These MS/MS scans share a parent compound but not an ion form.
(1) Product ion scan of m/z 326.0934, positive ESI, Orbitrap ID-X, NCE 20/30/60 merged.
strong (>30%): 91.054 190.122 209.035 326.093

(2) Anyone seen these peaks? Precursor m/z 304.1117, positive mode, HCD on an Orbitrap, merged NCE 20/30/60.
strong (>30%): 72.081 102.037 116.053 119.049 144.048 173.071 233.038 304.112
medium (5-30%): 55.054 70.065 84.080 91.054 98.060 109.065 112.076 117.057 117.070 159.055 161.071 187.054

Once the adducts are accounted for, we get 303.1042 from 326.0934 as [M+Na]+, 303.1044 from 304.1117 as [M+H]+.
FORMULA	C15H17N3O2S
FRAGMENTS	from the [M+H]+ precursor, 233.038 C11H9N2O2S+; 144.048 C6H10NOS+; 116.053 C5H10NS+; 102.037 C4H8NS+; 72.081 C4H10N+
SMILES	c1(SCC(=O)N2CCCC2)nnc(-c2cccc(C)c2)o1
